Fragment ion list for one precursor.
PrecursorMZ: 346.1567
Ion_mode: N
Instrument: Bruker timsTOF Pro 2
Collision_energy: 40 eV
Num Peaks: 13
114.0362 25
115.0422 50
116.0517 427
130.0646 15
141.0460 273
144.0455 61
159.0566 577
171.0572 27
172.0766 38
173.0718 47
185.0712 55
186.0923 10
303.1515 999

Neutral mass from [M-H]-: 346.1567 + 1.0073 = 347.1640 Da.
Formula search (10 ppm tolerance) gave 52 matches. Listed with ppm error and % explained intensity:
C18H22FN3O3 -1.6 ppm, 100%
C21H21N3O2 +1.7 ppm, 99%
C14H18FN9O +6.2 ppm, 99%
C18H25N3O2S -8.0 ppm, 99%
Tie-break: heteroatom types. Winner C21H21N3O2 (+1.7 ppm, RDBE 13); runner-up C18H22FN3O3 needs more element kinds.
Proposed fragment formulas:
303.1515 C20H19N2O-, loss of isocyanic acid (CHNO)
185.0712 C11H9N2O-, loss of C10H11NO
173.0718 C10H9N2O-, loss of C11H11NO
172.0766 C11H10NO-, loss of C10H10N2O
159.0566 C9H7N2O-, loss of C12H13NO
144.0455 C9H6NO-, loss of C12H14N2O
141.0460 C9H5N2-, loss of C12H15NO2
116.0517 C8H6N-, loss of C13H14N2O2
115.0422 C8H5N-, loss of C13H15N2O2
Answer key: 1-(1H-indole-7-carbonyl)-4-phenylpiperidine-4-carboxamide (C21H21N3O2); SMILES NC(=O)C1(c2ccccc2)CCN(C(=O)c2cccc3cc[nH]c23)CC1
